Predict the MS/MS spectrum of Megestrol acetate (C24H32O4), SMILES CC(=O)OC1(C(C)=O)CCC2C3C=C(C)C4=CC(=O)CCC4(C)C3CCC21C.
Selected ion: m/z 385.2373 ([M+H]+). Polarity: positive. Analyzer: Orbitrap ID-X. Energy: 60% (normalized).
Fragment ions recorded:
{"x": [43.0178,169.1012,183.1169,209.1327,211.1484,223.1482,224.1562,267.1742], "RelativeIntensity": [28,17,29,100,24,22,38,34], "ion": ["C2H3O+","C13H13+","C14H15+","C16H17+","C16H19+","C17H19+","C17H20+","C19H23O+"]}
